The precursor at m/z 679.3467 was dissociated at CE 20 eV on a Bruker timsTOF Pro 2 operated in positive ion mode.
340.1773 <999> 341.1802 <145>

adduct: [2M+H]+
neutral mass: 339.1695
formula: C18H21N5O2
